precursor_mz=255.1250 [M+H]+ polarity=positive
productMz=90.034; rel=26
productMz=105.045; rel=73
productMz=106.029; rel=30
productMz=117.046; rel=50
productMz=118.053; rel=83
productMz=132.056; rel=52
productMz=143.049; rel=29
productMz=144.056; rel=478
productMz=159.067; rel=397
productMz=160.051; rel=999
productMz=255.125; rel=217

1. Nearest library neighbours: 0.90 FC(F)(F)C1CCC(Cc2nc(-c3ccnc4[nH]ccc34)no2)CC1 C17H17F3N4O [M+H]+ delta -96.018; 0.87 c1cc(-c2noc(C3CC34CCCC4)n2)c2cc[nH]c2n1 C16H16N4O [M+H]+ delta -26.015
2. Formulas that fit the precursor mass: C13H19ClN2O (-3.4 ppm), C14H14N4O (+3.8 ppm), C14H22S2 (+5.6 ppm), C13H18O5 (+9.1 ppm); 18 CHNOPSFCl formulas within 10 ppm
3. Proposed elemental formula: C14H14N4O
4. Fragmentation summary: 159.067 C8H7N4+; 118.053 C7H6N2+; 117.046 C7H5N2+; 106.029 C6H4NO+; 105.045 C6H5N2+
5. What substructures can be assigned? benzene ring; imidazole
6. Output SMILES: c1nc2cc(-c3noc(C4CCCC4)n3)ccc2[nH]1
7. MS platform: Bruker timsTOF Pro 2
8. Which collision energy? 40 eV
